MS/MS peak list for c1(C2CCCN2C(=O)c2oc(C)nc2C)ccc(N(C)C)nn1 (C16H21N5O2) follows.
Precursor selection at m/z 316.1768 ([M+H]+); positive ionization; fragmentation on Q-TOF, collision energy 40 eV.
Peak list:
176.1189|100 C10H14N3+
161.0952|27
133.0765|21 C8H9N2+
132.0682|9 C8H8N2+
174.1031|9 C10H12N3+
131.0605|6 C8H7N2+
106.0654|6
160.0881|4 C9H10N3+
118.0528|3 C7H6N2+
132.0812|3
219.1243|3 C11H15N4O+
163.1114|3
